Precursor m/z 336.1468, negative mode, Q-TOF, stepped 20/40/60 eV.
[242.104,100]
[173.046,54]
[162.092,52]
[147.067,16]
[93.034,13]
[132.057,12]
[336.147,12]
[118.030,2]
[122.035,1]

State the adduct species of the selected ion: [M-H]-
Anyone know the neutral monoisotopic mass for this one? 337.1539
Elemental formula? C18H19N5O2
Q: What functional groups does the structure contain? phenol; urea; benzene ring; pyridine; pyrrolidine
Structure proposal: Cc1nc2ccc(NC(=O)N3CCCC3c3ccc(O)cc3)cn2n1
